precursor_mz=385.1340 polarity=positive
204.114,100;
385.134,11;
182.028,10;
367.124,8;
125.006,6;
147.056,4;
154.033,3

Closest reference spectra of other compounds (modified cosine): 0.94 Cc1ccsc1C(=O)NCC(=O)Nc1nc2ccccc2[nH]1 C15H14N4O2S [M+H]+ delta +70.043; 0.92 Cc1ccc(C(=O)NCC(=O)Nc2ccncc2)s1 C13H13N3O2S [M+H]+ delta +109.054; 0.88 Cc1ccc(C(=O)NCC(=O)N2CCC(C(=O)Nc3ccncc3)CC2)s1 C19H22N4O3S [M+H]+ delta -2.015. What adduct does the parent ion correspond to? [M+H]+. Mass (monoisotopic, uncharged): 384.1256. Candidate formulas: C19H18ClFN6 (+0.5 ppm), C12H24ClF3N2O6 (-2.0 ppm), C19H20N4O3S (+2.9 ppm), C15H20N4O8 (-3.6 ppm), C16H24ClF3N2OS (+4.5 ppm); 133 CHNOPSFCl formulas within 10 ppm. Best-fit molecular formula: C19H20N4O3S. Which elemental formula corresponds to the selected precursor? C19H21N4O3S+. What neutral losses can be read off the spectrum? H2O (water) to 367.124. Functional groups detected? amide; benzene ring; thiophene; pyrimidine. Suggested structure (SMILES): CCN(Cc1nc2ccccc2c(=O)[nH]1)C(=O)CNC(=O)c1ccc(C)s1. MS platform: Bruker timsTOF Pro 2. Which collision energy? 20 eV. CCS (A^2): 187.7.
